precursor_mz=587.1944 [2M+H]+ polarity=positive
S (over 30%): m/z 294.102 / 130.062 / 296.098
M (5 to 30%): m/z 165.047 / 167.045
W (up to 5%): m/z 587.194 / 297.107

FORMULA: C14H16ClN3O2
PRECURSOR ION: C28H33Cl2N6O4+
FRAGMENTS: 165.047 C10H10Cl+; 130.062 C4H8N3O2+
SMILES: O=C1NCC(C(=O)NC2(c3ccc(Cl)cc3)CCC2)N1
INSTRUMENT: Bruker timsTOF Pro 2
COLLISION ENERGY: 20 eV
CCS: 219.1
